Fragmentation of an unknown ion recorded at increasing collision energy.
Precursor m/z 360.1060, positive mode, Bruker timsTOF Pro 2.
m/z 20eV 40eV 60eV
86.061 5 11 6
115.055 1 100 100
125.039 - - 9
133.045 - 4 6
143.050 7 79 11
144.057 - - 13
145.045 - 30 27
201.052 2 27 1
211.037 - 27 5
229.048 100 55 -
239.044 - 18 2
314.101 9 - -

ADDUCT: [M+H]+
FRAGMENTS: 229.048 C11H8F3O2+, 211.037 C11H6F3O+, 201.052 C10H8F3O+, 144.057 C10H8O+, 86.061 C4H8NO+
FORMULA: C16H16F3NO5
SMILES: O=C(O)C1COCCN1C(=O)C1CC1c1ccccc1OC(F)(F)F
